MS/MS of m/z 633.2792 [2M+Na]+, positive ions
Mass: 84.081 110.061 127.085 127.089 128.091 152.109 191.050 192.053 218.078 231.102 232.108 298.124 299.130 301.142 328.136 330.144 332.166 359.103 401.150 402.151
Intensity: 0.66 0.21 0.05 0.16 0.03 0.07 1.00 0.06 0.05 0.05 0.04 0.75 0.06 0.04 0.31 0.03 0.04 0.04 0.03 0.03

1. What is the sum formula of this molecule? C17H23NO2S
2. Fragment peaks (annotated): 298.124 C16H21NNaOS+, 191.050 C9H12NaOS+, 84.081 C5H10N+
3. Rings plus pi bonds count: 7
4. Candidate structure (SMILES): O=C(CC1OCCc2ccsc21)NCC1CCCC2CC12
5. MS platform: Bruker timsTOF Pro 2
6. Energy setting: 60 eV
7. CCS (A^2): 238.3
